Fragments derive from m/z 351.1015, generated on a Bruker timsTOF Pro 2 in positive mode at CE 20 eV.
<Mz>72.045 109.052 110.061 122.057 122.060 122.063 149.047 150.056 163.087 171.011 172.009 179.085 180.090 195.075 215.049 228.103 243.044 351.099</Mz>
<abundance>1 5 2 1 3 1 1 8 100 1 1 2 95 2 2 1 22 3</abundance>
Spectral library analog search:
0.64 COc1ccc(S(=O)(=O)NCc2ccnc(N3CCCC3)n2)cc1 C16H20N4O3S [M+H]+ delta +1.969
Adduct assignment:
[M+H]+
What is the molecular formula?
C16H18N2O5S
Give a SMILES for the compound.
CNC(=O)COc1cccc(NS(=O)(=O)c2cc(C)ccc2O)c1
